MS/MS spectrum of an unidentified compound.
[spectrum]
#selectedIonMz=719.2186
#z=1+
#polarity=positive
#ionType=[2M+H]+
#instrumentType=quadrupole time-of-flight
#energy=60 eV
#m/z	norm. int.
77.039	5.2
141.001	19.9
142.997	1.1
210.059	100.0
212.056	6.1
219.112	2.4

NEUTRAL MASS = 359.1052
FRAGMENTS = 141.001 C6H5O2S+, 77.039 C6H5+
FORMULA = C16H17N5O3S
RDBE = 11
GROUPS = sulfonamide; benzene ring; pyrrolidine; pyrazole
SMILES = c1ccccc1S(=O)(=O)N1CCCC1c1nc(-c2n[nH]cc2C)no1
NAME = 5-[(2R)-1-(benzenesulfonyl)pyrrolidin-2-yl]-3-(4-methyl-1H-pyrazol-3-yl)-1,2,4-oxadiazole
